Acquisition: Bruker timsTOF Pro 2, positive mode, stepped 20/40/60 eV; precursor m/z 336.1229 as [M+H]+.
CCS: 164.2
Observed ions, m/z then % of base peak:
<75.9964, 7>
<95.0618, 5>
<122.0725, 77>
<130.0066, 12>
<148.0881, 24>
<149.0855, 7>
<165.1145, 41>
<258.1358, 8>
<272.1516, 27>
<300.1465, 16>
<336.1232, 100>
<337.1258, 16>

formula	C15H18ClN5O2
smiles	Cc1noc(Cl)c1CCC(=O)N1CCN(c2ncccn2)CC1
